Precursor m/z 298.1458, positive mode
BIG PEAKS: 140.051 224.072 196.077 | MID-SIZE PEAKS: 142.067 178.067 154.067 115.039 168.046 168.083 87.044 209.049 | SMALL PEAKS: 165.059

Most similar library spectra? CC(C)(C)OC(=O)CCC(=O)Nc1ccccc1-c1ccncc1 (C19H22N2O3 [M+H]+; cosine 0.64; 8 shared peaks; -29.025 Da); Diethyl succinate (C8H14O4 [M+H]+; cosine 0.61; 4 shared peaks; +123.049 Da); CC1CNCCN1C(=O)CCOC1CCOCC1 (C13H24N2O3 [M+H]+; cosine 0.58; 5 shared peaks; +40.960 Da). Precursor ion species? [M+H]+. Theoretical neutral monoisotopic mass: 297.1376. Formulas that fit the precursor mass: C15H20FNO4 (+3.0 ppm), C12H25Cl2N3O (+3.6 ppm), C15H23NO3S (-4.5 ppm), C18H19NO3 (+6.8 ppm), C10H18F3N5O2 (-9.2 ppm); 24 CHNOPSFCl formulas within 10 ppm. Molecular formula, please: C15H20FNO4. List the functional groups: ester, amide, methoxy, benzene ring, aryl fluoride. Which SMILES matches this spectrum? CC(C)N(C(=O)CCC(=O)OC)c1ccc(OC)c(F)c1. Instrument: Bruker timsTOF Pro 2. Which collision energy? 40 eV. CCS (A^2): 168.0.
